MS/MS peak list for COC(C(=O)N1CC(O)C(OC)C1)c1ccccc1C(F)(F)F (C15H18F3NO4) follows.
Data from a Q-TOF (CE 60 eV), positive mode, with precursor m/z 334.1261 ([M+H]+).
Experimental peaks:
high (over 30%): m/z 159.042 [C8H6F3+]
mid (5 to 30%): m/z 109.045 [C7H6F+]	116.050 [C8H6N+]	127.036 [C7H5F2+]	131.049 [C9H7O+]	133.045	134.041	141.052	151.036 [C9H5F2+]	155.031 [C8H5F2O+]	168.062 [C9H8F2N+]	171.042 [C9H6F3+]	175.037 [C8H6F3O+]	198.054 [C10H7F3N+]	199.039	242.080 [C12H11F3NO+]
